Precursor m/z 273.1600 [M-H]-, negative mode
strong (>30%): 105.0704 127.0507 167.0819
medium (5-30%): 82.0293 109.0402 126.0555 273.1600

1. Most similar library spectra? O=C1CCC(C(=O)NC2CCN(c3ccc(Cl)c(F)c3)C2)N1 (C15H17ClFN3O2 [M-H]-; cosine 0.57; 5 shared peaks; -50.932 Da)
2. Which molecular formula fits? C16H22N2O2
3. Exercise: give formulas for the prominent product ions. 167.0819 C8H11N2O2-, 127.0507 C5H7N2O2-, 126.0555 C6H8NO2-, 109.0402 C5H5N2O-, 105.0704 C8H9-, 82.0293 C4H4NO-
4. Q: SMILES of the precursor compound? Cc1ccccc1CC(C)(C)NC(=O)C1CCC(=O)N1
5. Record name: N-[2-methyl-1-(2-methylphenyl)propan-2-yl]-5-oxopyrrolidine-2-carboxamide
6. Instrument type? Orbitrap ID-X
7. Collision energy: 30% (normalized)
